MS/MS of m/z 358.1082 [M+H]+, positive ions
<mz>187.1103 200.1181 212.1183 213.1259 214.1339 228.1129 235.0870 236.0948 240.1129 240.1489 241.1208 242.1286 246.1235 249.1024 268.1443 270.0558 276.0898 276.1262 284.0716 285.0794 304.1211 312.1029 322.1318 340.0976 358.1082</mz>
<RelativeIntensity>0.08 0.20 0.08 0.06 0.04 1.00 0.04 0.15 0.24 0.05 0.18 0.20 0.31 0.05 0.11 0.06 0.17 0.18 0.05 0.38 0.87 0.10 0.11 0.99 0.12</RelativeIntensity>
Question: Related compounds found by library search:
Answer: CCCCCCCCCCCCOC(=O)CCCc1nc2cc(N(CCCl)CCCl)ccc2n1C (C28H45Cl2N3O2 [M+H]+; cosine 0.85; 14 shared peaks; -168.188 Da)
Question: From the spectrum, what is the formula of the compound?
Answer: C16H21Cl2N3O2
Question: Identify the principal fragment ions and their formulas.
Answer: 340.0976 C16H20Cl2N3O+; 304.1211 C16H19ClN3O+; 246.1235 C13H16N3O2+; 240.1129 C14H14N3O+; 228.1129 C13H14N3O+
Question: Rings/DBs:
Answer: 7
Question: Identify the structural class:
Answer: Organoheterocyclic compounds / Benzimidazoles
Question: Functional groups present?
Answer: carboxylic acid, aniline nitrogen, benzene ring, imidazole
Question: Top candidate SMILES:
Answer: Cn1c(CCCC(=O)O)nc2cc(N(CCCl)CCCl)ccc21
Question: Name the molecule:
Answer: Bendamustine
Question: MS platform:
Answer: Orbitrap ID-X
Question: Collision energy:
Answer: NCE 45
